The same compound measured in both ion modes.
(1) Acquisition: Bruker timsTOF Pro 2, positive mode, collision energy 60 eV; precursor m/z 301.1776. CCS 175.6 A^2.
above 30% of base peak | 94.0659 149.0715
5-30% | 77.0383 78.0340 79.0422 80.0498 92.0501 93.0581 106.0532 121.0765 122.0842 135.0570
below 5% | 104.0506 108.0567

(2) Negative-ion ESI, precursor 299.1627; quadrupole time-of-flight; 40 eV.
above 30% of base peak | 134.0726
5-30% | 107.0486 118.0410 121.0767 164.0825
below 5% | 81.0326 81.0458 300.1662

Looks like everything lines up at 300.1703 from 301.1776 as [M+H]+, 300.1700 from 299.1627 as [M-H]- neutral.
- Molecular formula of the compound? C15H20N6O
- What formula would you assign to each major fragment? from the [M+H]+ precursor, 149.0715 C8H9N2O+, 121.0765 C7H9N2+, 106.0532 C6H6N2+, 94.0659 C6H8N+, 79.0422 C5H5N+
- Assigned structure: CN(C)c1ccc(C(=O)N2CCCCC2c2nc[nH]n2)cn1
